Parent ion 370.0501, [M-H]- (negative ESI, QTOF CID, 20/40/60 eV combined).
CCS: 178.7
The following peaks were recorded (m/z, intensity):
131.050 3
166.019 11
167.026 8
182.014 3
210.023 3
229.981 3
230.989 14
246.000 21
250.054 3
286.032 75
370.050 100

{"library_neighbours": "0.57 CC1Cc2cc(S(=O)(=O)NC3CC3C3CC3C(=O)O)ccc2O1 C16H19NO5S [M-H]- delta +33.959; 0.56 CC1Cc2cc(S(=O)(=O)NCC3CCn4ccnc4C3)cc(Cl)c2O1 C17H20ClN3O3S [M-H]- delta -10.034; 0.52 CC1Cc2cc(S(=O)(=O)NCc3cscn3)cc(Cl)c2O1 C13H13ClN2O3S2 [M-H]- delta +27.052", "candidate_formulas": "C14H17ClF3NO3S (+1.1 ppm), C14H11F2N3O7 (+2.3 ppm), C17H16ClF2NO2S (+4.2 ppm), C16H16F2NO3PS (+4.6 ppm), C10H13ClF3N7OS (+8.3 ppm); 155 CHNOPSFCl formulas within 10 ppm", "formula": "C14H17ClF3NO3S", "smiles": "O=S(=O)(NC(CC)CC(F)(F)F)c1cc(Cl)c2c(c1)CC(C)O2"}
